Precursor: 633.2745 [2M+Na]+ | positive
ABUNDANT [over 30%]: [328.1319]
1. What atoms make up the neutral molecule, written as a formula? C20H19NO2
2. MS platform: Bruker timsTOF Pro 2
3. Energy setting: stepped 20/40/60 eV
4. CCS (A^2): 253.2
